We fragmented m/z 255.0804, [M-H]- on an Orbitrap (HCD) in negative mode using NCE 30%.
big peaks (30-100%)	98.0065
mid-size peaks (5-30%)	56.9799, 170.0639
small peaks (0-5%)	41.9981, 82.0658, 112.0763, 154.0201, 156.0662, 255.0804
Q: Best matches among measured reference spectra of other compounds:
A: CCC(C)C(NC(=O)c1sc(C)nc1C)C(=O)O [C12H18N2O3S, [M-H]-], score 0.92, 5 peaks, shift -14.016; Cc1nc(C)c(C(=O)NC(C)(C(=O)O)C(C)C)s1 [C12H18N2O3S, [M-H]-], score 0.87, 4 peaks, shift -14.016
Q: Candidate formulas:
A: C11H16N2O3S (-1.9 ppm), C8H14F2N2O5 (+2.3 ppm), C12H17O4P (+4.8 ppm); 14 CHNOPSFCl formulas within 5 ppm
Q: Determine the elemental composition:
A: C11H16N2O3S
Q: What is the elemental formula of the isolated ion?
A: C11H15N2O3S-
Q: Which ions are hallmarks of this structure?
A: 41.9981 = cyanate
Q: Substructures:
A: carboxylic acid, amide, thiazole
Q: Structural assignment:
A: Cc1ncc(C(=O)NC(CC(C)C)C(=O)O)s1
